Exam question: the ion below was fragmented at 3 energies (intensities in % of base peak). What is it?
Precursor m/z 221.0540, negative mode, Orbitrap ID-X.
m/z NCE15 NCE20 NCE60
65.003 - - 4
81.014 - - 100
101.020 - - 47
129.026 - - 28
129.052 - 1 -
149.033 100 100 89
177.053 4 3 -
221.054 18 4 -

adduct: [M-H]-
fragments: 149.033 C5H4F3N2-; 129.026 C5H3F2N2-
formula: C8H9F3N2O2
smiles: Cc1cc(C(F)(F)F)nn1CCC(=O)O
